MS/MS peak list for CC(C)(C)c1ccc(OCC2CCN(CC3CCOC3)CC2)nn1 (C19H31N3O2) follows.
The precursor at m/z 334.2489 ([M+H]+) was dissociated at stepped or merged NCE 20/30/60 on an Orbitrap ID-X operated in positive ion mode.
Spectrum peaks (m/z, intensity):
MAJOR (> 30 %): [182.154 [C11H20NO+]]
MODERATE (5–30 %): [55.054 [C4H7+]	98.096 [C6H12N+]	334.248 [C19H32N3O2+]]
MINOR (≤ 5 %): [57.070 [C4H9+]	67.054 [C5H7+]	112.112 [C7H14N+]]
